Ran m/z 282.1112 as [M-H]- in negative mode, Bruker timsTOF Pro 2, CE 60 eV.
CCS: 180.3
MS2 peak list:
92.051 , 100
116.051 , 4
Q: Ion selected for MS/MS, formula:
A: C13H12N7O-
Q: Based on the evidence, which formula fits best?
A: C13H13N7O
Q: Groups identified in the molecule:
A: amide, benzene ring, pyrazole
Q: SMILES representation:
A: c1ccccc1-n1nc(C(=O)NCc2nnn[nH]2)cc1C
